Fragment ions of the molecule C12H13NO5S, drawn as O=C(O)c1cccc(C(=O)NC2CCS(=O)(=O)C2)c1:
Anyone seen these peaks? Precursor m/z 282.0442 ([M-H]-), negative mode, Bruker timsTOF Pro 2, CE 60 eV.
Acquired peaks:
m/e,INTENSITY,ion
63.9637,999,O2S-
78.9858,407,CH3O2S-
119.0519,192,
146.0605,148,C9H8NO-
90.9861,122,C2H3O2S-
77.0395,106,C6H5-
90.9899,54,
93.0356,52,C6H5O-
93.0039,49,
89.0229,48,
119.0378,41,C7H5NO-
148.0193,38,
